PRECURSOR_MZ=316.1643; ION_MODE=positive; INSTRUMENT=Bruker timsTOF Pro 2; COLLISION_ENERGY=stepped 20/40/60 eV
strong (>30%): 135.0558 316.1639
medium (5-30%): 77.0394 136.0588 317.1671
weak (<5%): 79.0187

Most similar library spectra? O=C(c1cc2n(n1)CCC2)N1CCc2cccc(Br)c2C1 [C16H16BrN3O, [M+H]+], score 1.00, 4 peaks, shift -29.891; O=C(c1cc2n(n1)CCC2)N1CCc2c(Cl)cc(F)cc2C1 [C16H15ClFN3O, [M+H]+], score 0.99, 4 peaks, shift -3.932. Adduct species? [M+H]+. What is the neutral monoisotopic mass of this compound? 315.1558. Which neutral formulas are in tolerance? C11H22N7O2P (-0.7 ppm), C12H22ClN7O (-1.3 ppm), C15H20F3N3O (+3.7 ppm); 33 CHNOPSFCl formulas within 10 ppm. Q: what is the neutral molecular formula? C15H20F3N3O. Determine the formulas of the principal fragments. 135.0558 C7H7N2O+. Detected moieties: amide, pyrazole, trifluoromethyl. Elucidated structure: O=C(NCC1CCCCC1C(F)(F)F)c1cc2n(n1)CCC2.
